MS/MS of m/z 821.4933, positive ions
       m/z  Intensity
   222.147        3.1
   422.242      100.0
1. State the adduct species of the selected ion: [2M+Na]+
2. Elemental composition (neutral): C23H33N3O3
3. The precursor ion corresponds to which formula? C46H66N6NaO6+
4. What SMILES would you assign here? Cc1cccc2c(CCNC(=O)N3CCC(OCC4CCCCO4)CC3)c[nH]c12
5. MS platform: Bruker timsTOF Pro 2
6. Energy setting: stepped 20/40/60 eV
7. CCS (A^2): 282.4
